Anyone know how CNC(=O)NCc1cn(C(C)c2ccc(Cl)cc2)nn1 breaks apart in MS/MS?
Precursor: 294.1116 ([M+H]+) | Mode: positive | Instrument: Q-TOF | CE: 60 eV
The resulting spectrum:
strong (>30%): 77.039 103.055
medium (5-30%): 82.040 102.047 139.031
weak (<5%): 99.067
